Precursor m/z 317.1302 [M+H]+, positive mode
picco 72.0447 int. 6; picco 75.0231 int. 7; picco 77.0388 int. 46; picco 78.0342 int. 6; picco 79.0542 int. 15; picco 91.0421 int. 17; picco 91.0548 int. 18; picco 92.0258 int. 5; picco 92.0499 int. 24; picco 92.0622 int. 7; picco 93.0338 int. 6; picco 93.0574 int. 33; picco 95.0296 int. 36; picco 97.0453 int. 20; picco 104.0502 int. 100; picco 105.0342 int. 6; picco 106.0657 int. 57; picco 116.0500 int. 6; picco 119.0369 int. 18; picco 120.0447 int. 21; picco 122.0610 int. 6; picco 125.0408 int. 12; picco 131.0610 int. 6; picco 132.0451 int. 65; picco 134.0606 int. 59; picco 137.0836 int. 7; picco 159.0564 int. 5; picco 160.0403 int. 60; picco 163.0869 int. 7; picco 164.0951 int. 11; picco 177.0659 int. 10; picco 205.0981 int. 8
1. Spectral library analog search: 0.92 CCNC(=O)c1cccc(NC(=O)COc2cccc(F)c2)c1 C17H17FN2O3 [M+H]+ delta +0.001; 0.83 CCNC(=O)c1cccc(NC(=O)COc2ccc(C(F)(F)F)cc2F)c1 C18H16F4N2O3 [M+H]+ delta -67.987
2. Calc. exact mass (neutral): 316.1223
3. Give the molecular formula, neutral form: C17H17FN2O3
4. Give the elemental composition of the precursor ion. C17H18FN2O3+
5. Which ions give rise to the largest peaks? 106.0657 C7H8N+, 95.0296 C6H4F+, 93.0574 C6H7N+, 92.0499 C6H6N+, 77.0388 C6H5+
6. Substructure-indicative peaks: 77.0388 = phenyl
7. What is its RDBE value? 10
8. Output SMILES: c1ccc(NC(=O)COc2ccccc2F)cc1C(=O)NCC
9. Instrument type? Bruker timsTOF Pro 2
10. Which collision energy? 60 eV
11. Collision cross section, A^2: 179.9
